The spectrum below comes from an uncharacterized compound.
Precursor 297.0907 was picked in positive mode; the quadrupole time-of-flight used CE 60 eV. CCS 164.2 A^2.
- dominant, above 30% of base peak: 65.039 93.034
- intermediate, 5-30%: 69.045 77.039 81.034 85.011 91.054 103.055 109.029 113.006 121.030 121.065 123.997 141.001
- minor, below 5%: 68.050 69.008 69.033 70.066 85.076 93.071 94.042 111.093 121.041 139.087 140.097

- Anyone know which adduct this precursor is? [M+H]+
- What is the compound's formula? C13H16N2O4S
- SMILES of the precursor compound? CC(C)c1noc(C(C)S(=O)(=O)c2ccc(O)cc2)n1
